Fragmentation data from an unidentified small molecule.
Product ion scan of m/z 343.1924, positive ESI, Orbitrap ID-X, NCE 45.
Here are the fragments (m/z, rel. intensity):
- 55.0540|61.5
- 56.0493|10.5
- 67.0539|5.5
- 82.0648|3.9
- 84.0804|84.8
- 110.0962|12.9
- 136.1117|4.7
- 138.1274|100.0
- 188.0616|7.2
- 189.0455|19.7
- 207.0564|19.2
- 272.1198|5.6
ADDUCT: [M+H]+
FORMULA: C19H23FN4O
GROUPS: amide, tertiary amine, benzene ring, piperidine, pyrazole, aryl fluoride
SMILES: O=C(NC1CCN(CC2CC2)CC1)c1ccn(-c2ccc(F)cc2)n1
